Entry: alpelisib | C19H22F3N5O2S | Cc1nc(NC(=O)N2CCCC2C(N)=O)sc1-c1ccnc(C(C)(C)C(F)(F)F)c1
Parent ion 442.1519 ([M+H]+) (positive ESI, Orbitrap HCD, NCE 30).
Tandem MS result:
# mass	norm. int.
115.086	100
328.073	30
70.065	25
